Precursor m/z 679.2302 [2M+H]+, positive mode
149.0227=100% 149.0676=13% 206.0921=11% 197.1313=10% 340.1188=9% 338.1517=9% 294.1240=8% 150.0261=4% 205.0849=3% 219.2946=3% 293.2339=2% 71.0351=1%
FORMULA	C19H17NO5
FRAGMENTS	340.1188 C19H18NO5+; 149.0227 C8H5O3+
SMILES	O=C(O)C1CN(C(=O)c2cccc3c2OCO3)CC1c1ccccc1
NAME	(3S,4R)-1-(1,3-dioxaindane-4-carbonyl)-4-phenylpyrrolidine-3-carboxylic acid
INSTRUMENT	Bruker timsTOF Pro 2
COLLISION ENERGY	60 eV
CCS	251.3
